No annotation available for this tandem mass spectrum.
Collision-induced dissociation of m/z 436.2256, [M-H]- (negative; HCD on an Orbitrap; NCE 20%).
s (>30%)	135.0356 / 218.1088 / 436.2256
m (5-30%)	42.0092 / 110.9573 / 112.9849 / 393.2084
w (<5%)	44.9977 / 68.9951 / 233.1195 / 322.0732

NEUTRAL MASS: 437.2339
PRECURSOR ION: C23H27FN7O-
FORMULA: C23H28FN7O
RDBE: 13
GROUPS: tertiary amine; urea; benzene ring; piperazine; aryl fluoride
SMILES: CC(C)(C)c1ccc(NC(=O)N2CCN(Cc3nnnn3-c3ccc(F)cc3)CC2)cc1
